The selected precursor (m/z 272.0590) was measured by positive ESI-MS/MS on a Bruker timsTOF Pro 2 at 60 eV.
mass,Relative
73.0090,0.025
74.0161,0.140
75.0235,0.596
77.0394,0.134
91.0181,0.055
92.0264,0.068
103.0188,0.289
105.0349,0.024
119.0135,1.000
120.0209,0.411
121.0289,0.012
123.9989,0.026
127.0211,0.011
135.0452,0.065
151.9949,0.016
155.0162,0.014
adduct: [M+H]+
formula: C11H13NO5S
groups: ester, amide, sulfone, methoxy, benzene ring
smiles: CNC(=O)CS(=O)(=O)c1ccc(C(=O)OC)cc1
